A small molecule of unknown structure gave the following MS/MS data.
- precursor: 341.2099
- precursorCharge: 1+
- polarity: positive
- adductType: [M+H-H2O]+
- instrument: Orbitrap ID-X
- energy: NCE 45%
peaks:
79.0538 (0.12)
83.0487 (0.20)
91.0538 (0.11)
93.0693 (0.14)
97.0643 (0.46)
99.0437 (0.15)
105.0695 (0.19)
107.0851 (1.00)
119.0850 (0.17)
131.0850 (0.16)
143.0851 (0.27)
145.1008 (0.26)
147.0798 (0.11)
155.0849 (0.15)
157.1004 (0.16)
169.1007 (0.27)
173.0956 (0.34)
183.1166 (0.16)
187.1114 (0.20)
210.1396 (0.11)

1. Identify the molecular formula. C22H30O4
2. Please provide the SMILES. C12CCC3(C)C(CCC3(O)CCC(=O)O)C1C=CC1=CC(=O)CCC12C
3. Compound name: Canrenoic acid
